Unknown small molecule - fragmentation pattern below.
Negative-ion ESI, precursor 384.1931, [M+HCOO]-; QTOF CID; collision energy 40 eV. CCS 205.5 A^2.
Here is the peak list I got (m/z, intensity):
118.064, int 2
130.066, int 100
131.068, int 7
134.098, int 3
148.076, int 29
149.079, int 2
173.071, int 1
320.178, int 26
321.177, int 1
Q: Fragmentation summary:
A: 320.178 C20H22N3O-, 148.076 C9H10NO-, 130.066 C9H8N-
Q: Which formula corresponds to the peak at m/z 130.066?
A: C9H8N-
Q: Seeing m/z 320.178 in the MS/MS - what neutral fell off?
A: CH4O3
Q: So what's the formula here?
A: C20H25N3O2
Q: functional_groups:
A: alcohol, urea, benzene ring, pyridine
Q: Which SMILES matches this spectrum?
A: CC(C)C(CNC(=O)NC1c2ccccc2CC1O)c1cccnc1
